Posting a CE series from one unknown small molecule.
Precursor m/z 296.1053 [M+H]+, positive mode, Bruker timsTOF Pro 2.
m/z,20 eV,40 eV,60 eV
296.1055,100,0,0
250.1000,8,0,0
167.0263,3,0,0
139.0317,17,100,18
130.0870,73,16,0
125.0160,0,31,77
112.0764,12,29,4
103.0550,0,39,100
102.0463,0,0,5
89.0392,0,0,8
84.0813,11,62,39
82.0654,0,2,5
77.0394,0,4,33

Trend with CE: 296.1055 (C15H19ClNO3+) dominant early, 103.0550 (C8H7+) dominant late.
1. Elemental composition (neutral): C15H18ClNO3
2. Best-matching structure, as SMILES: CC1(C(=O)O)CCN(C(=O)CCc2ccccc2Cl)C1
